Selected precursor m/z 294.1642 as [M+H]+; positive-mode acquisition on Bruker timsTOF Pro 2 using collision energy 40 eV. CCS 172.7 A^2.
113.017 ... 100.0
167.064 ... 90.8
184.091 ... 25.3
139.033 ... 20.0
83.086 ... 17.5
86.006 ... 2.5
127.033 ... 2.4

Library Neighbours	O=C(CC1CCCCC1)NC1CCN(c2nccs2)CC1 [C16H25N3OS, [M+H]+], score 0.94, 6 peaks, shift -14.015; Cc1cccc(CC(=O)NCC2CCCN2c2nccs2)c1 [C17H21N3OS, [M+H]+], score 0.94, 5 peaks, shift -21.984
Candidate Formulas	C15H23N3OS (+2.5 ppm), C14H28ClNOS (-3.7 ppm), C8H20FN9S (+7.8 ppm); 17 CHNOPSFCl formulas within 10 ppm
Formula	C15H23N3OS
Fragments	184.091 C8H14N3S+; 167.064 C8H11N2S+; 139.033 C6H7N2S+; 113.017 C4H5N2S+; 83.086 C6H11+
Smiles	CC1(C)CC(C(=O)NC2CCN(c3nccs3)CC2)C1
